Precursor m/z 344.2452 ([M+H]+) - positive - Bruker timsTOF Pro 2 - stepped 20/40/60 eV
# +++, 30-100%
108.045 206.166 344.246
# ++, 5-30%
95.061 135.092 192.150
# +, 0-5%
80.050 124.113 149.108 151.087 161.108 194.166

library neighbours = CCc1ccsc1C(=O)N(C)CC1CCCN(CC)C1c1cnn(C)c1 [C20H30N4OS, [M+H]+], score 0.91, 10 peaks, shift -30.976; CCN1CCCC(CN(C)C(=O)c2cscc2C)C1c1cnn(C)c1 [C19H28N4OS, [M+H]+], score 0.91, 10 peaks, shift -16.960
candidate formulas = C19H29N5O (+2.1 ppm), C18H34ClN3O (-3.3 ppm), C14H29F4N5 (+5.9 ppm); 11 CHNOPSFCl formulas within 10 ppm
formula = C19H29N5O
smiles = CCN1CCCC(CN(C)C(=O)c2cc[nH]c2C)C1c1cnn(C)c1
